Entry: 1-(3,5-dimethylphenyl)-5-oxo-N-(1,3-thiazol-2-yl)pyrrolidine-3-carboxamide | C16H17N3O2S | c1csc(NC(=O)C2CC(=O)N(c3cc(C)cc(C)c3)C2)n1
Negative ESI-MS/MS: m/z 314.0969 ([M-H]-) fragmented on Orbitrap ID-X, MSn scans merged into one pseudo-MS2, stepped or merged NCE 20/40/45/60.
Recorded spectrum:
{41.0144|0.04  41.9983|0.37[CNO-]  65.0143|0.10  67.0301|0.05  83.9910|0.04[C3H2NS-]  99.0018|0.20[C3H3N2S-]  120.0819|0.17[C8H10N-]  123.0199|0.14[C5H3N2O2-]  148.0276|0.05  149.0355|0.06  153.0126|0.09[C6H5N2OS-]  174.0923|0.35[C11H12NO-]  181.0074|1.00[C7H5N2O2S-]  202.0872|0.21[C12H12NO2-]  256.1088|0.36  314.0961|0.65[C16H16N3O2S-]}
